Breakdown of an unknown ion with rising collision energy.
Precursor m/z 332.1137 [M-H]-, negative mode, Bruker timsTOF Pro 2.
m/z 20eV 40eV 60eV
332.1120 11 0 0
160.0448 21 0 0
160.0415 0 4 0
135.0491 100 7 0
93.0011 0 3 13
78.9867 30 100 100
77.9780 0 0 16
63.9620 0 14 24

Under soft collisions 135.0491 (C5H11O2S-) leads; under hard collisions 78.9867 (CH3O2S-) leads.
FRAGMENTS	135.0491 C5H11O2S-; 93.0011 C2H5O2S-; 78.9867 CH3O2S-; 77.9780 CH2O2S-; 63.9620 O2S-
FORMULA	C15H21F2NO3S
SMILES	c1(C(CC)NC(=O)CS(=O)(=O)CC(C)C)ccc(F)cc1F
